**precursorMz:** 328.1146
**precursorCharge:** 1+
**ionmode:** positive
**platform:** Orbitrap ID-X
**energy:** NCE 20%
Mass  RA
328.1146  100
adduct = [M+H]+
candidate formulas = C14H21N3O2S2 (-0.6 ppm), C12H23FNO4PS (+1.2 ppm), C14H13N7O3 (-2.0 ppm), C11H22FN3O3S2 (-4.1 ppm); 28 CHNOPSFCl formulas within 5 ppm
formula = C14H21N3O2S2
precursor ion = C14H22N3O2S2+
